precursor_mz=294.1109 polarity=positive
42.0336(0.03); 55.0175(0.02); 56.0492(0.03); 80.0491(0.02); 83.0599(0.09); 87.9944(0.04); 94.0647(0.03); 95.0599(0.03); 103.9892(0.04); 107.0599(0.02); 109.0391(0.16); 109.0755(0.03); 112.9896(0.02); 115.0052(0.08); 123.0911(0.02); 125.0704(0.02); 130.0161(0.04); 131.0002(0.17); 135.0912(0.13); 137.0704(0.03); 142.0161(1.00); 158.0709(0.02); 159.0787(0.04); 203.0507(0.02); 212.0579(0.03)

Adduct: [M+H]+
Neutral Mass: 293.1043
Candidate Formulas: C11H12FN7O2 (-0.1 ppm), C13H24ClNS2 (-0.8 ppm), C11H20FN3OS2 (+1.5 ppm), C8H16ClF4N5 (+2.0 ppm), C13H16ClN5O (-2.4 ppm); 18 CHNOPSFCl formulas within 5 ppm
Formula: C13H16ClN5O
Fragments: 142.0161 C5H5ClN3+, 135.0912 C8H11N2+, 109.0391 C5H5N2O+
Smiles: Cn1nccc1C1(O)CCN(c2ncncc2Cl)CC1
Instrument: Orbitrap ID-X
Collision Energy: NCE 60
